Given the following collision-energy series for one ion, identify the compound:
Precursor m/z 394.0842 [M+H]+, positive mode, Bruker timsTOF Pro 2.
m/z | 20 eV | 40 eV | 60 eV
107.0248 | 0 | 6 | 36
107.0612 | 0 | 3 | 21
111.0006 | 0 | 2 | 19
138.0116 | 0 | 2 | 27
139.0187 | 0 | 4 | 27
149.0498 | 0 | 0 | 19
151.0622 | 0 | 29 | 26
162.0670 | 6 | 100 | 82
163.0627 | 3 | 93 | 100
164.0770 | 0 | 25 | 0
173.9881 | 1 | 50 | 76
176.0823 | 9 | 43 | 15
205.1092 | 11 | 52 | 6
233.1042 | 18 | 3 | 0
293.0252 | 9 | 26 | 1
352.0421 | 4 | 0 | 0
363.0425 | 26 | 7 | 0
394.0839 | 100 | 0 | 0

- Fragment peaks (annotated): 363.0425 C16H13Cl2N4O2+; 205.1092 C10H13N4O+; 176.0823 C9H10N3O+; 173.9881 C7H6Cl2N+; 162.0670 C8H8N3O+; 151.0622 C6H7N4O+; 138.0116 C7H5ClN+; 111.0006 C6H4Cl+
- What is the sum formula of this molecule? C17H17Cl2N5O2
- Any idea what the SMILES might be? CCCN(CC(=O)Nc1ccc(Cl)cc1Cl)c1ncnc2onc(C)c12
